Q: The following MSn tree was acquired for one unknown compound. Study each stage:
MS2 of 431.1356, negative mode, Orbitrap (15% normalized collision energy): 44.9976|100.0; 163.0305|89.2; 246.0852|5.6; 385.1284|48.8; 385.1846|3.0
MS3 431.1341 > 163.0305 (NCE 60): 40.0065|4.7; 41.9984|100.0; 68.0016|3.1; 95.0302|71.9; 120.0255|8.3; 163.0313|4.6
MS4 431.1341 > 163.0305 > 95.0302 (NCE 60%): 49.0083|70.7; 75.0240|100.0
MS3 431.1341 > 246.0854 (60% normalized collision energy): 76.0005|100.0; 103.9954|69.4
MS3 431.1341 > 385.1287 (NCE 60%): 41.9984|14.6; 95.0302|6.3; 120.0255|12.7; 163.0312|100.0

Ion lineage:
C18H19F4N4O4- -(CH2O2)-> C17H17F4N4O2-
Which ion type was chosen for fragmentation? [M+HCOO]-. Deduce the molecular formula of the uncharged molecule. C17H18F4N4O2. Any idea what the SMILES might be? FC(F)(F)CNC(=O)C1CCN(Cc2noc(-c3ccc(F)cc3)n2)CC1.
